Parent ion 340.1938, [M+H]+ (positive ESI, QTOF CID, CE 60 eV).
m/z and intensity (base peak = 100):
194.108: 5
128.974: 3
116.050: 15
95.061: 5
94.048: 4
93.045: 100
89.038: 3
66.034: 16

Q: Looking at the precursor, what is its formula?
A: C19H23FN5+
Q: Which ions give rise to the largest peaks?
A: 116.050 C8H6N+, 93.045 C5H5N2+, 66.034 C4H4N+
Q: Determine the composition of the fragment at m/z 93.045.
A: C5H5N2+
Q: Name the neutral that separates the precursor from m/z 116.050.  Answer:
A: C11H17FN4
Q: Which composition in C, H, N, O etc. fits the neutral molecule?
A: C19H22FN5
Q: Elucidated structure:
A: CN(Cc1cccc(C#N)c1)CC1CC(F)CN1Cc1cncnc1
